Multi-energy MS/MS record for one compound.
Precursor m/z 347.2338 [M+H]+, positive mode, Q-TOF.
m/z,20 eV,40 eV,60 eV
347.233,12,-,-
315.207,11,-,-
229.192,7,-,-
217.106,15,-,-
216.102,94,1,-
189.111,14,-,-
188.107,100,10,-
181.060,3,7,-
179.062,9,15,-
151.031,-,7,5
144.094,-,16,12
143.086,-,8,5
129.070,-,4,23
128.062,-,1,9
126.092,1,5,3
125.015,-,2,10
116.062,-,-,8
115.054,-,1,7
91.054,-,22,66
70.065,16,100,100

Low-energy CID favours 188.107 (C12H14NO+), whereas high-energy CID favours 70.065 (C4H8N+).
fragments: 315.207 C19H27N2O2+, 216.102 C13H14NO2+, 188.107 C12H14NO+, 91.054 C7H7+, 70.065 C4H8N+
formula: C20H30N2O3
name: N-(2-methoxy-3,3-dimethylbutyl)-1-(2-phenylacetyl)pyrrolidine-2-carboxamide
smiles: COC(CNC(=O)C1CCCN1C(=O)Cc1ccccc1)C(C)(C)C
